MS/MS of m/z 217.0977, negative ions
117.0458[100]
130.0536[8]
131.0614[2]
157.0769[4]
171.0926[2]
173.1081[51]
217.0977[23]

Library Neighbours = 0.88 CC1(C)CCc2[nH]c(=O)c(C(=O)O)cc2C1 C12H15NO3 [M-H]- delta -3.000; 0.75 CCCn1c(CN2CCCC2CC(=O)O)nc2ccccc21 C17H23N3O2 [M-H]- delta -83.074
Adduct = [M-H]-
Formula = C12H14N2O2
Smiles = O=C(O)C(C(C)C)n1cnc2ccccc21
Instrument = Orbitrap ID-X
Collision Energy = 20% (normalized)
